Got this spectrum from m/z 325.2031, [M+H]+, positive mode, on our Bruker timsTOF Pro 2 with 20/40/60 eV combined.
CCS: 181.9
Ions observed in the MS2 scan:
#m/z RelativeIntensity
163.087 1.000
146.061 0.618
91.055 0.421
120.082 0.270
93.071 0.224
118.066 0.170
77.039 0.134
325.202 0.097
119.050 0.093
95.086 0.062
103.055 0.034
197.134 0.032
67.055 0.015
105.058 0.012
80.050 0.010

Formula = C19H24N4O
Fragments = 163.087 C9H11N2O+, 146.061 C9H8NO+, 120.082 C8H10N+, 119.050 C8H7O+, 118.066 C8H8N+, 93.071 C7H9+, 91.055 C7H7+, 77.039 C6H5+
Diagnostic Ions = 91.055 = benzyl/tropylium, 77.039 = phenyl
Smiles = O=C(NCc1ccc(Cn2cccn2)cc1)NC(C1CC1)C1CC1
